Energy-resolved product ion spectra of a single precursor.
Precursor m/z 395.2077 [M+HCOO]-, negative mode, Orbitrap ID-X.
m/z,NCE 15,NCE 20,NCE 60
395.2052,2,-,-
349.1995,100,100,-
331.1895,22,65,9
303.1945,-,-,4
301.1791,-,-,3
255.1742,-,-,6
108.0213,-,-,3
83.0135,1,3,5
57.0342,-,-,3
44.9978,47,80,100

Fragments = 44.9978 CHO2-
Formula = C20H30O5
Class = Terpene lactones
Np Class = Terpenoids > Diterpenoids > Labdane diterpenoids
Smiles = C(C(O)C1=CCOC1=O)C1C(=C)CCC2C(C)(CO)C(O)CCC12C
Main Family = Acanthaceae
